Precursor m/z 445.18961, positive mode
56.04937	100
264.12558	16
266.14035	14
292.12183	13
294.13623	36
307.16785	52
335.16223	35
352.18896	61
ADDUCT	[M]+
FORMULA	C20H27N7O3S
RDBE	11
CLASS	Piperazines
SMILES	CCS(=O)(=O)N1CCN(c2ccc(Nc3ncc(C(N)=O)c(NC4CC4)n3)cc2)CC1
NAME	Cerdulatinib
INSTRUMENT	Orbitrap ID-X
COLLISION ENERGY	NCE 45%
